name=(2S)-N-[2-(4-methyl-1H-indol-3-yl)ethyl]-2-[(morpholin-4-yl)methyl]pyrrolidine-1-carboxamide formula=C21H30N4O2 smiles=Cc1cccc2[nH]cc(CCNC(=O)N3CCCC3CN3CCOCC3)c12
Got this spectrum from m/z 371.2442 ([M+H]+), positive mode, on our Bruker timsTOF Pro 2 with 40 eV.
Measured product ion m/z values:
84.0816|100%(C5H10N+) 112.0763|5%(C6H10NO+) 127.0871|72%(C6H11N2O+) 158.0969|52%(C11H12N+) 169.1340|4%(C9H17N2O+) 171.1497|28%(C9H19N2O+) 197.1291|13%(C10H17N2O2+) 284.1766|8%(C17H22N3O+)
